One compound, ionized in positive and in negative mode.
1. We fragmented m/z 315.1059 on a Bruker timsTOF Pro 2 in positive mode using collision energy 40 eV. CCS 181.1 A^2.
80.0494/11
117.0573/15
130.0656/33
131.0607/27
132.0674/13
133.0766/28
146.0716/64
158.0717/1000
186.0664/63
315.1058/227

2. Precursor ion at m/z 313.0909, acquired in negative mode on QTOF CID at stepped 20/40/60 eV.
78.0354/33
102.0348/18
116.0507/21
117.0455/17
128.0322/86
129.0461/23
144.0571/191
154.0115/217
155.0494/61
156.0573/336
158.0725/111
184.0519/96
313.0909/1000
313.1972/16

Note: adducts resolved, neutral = 314.0986 from 315.1059 as [M+H]+, 314.0982 from 313.0909 as [M-H]-.
Formula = C16H12F2N4O
Fragments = from the [M+H]+ precursor, 186.0664 C10H8N3O+; 158.0717 C9H8N3+; 146.0716 C8H8N3+
Smiles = O=C(Cn1nccc1-c1ccncc1)Nc1ccc(F)c(F)c1
